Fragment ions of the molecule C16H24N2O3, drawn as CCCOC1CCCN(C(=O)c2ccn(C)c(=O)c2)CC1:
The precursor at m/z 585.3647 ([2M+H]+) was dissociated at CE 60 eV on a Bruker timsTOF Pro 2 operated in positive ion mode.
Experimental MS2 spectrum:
# > 30 %
136.040 [C7H6NO2+]; 177.066 [C9H9N2O2+]; 233.129 [C13H17N2O2+]
# 5–30 %
108.045 [C6H6NO+]; 165.066 [C8H9N2O2+]; 293.187 [C16H25N2O3+]
# ≤ 5 %
80.050 [C5H6N+]; 122.060 [C7H8NO+]; 150.055 [C8H8NO2+]; 179.080 [C9H11N2O2+]; 204.103 [C12H14NO2+]
CCS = 241.3
